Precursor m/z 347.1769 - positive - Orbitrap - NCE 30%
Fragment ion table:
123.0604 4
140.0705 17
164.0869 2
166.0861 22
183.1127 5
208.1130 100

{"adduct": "[M+H]+", "precursor_ion": "C19H24FN2O3+", "formula": "C19H23FN2O3", "rdbe": "9", "smiles": "O(C)c1cc(C)n(CCNC(=O)CCc2ccc(F)c(C)c2)c(=O)c1"}
